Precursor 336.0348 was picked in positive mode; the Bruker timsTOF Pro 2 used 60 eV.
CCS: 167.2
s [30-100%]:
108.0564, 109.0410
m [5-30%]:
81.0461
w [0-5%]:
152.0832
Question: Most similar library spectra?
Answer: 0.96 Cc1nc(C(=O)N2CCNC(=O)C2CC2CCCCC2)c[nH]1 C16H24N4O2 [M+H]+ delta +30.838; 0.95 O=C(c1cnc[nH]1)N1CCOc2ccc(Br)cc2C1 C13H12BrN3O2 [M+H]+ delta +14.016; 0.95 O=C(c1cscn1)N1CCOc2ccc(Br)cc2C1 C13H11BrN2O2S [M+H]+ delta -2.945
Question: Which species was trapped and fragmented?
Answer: [M+H]+
Question: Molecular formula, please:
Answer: C14H14BrN3O2
Question: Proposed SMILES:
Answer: Cn1cnc(C(=O)N2CCOc3ccc(Br)cc3C2)c1
